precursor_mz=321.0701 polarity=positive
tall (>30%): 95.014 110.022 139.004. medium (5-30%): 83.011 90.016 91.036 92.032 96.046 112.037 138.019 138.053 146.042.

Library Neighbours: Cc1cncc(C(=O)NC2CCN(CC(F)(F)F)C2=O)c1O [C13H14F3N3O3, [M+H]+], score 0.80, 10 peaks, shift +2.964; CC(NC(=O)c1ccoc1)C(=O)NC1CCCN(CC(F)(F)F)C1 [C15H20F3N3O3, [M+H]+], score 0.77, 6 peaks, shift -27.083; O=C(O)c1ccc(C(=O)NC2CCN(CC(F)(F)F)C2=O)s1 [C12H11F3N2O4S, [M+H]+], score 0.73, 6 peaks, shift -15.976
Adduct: [M+H]+
Formula: C12H11F3N2O5
Fragments: 112.037 C3H5F3N+, 110.022 C3H3F3N+, 92.032 C3H4F2N+
Smiles: O=C(O)c1ccc(C(=O)NC2CCN(CC(F)(F)F)C2=O)o1
Instrument: Bruker timsTOF Pro 2
Collision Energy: 60 eV
Ccs: 167.3
